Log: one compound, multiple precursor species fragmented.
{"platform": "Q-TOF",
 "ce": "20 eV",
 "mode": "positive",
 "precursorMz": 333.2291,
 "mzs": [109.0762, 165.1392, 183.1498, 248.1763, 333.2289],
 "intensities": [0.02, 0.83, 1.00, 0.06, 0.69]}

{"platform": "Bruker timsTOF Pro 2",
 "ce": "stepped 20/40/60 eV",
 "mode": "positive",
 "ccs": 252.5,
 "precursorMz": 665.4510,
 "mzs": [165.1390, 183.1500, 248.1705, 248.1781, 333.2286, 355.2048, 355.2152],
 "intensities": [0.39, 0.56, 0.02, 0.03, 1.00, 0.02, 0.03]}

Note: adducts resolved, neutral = 332.2218 from 333.2291 as [M+H]+, 332.2219 from 665.4510 as [2M+H]+.
Chemical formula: C18H28N4O2
For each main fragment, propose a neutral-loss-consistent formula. from the [2M+H]+ precursor, 333.2286 C18H29N4O2+; 248.1781 C14H22N3O+; 183.1500 C10H19N2O+; 165.1390 C10H17N2+
Structure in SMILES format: Cc1c(CCC(=O)N2CCCCC2CN2CCCC2=O)cnn1C
